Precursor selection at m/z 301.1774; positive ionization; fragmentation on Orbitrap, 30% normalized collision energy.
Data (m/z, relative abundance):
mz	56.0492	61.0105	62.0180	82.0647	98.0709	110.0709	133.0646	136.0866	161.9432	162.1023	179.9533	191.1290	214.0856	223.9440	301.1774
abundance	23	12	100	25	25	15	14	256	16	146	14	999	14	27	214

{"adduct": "[M+H]+", "formula": "C15H20N6O", "smiles": "Cc1cc(N2CCN(Cc3nnc(C4CC4)o3)CC2)ncn1"}
